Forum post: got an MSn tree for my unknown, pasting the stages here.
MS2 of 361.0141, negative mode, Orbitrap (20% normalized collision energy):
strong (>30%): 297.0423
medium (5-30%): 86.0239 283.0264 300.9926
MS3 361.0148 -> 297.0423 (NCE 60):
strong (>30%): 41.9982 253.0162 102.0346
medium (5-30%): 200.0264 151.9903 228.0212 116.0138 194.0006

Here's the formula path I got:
C17H11Cl2N2O3- -(CHClO)-> C16H10ClN2O2-
{"adduct": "[M-H]-", "formula": "C17H12Cl2N2O3", "class": "1,4-benzodiazepines", "smiles": "CC(=O)OC1N=C(c2ccccc2Cl)c2cc(Cl)ccc2NC1=O", "name": "Lorazepam acetate"}
